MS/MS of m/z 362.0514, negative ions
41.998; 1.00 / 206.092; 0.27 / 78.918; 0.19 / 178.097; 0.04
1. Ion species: [M-H]-
2. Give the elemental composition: C16H18BrN3O2
3. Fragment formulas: 41.998 CNO-
4. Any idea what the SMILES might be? CC(C)CN1CC2=C(C1=O)C(c1ccc(Br)cc1)NC(=O)N2
5. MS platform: Orbitrap ID-X
6. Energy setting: 60% (normalized)
